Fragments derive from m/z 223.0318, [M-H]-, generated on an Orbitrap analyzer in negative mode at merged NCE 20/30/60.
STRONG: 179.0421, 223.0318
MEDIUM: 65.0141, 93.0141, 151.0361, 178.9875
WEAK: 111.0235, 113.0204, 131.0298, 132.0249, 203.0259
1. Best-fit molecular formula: C10H6F2N2O2
2. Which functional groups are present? carboxylic acid, benzene ring, pyrazole, aryl fluoride
3. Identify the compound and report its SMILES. Fc1cccc(F)c1-c1[nH]ncc1C(=O)O
